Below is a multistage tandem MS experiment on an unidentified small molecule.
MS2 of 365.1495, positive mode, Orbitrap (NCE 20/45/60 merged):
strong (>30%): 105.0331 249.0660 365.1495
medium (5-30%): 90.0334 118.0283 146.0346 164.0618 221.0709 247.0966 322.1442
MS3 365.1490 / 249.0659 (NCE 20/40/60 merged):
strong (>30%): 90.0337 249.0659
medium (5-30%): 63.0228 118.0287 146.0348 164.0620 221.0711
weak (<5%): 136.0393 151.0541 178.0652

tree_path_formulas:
C21H21N2O4+, minus C6H12O2 gives C15H9N2O2+
Question: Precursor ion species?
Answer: [M+H]+
Question: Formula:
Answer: C21H20N2O4
Question: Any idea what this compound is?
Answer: 3,3-dimethyl-2-oxobutyl 3-(5-phenyl-1,3,4-oxadiazol-2-yl)benzoate
Question: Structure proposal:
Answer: CC(C)(C)C(=O)COC(=O)c1cccc(-c2nnc(-c3ccccc3)o2)c1
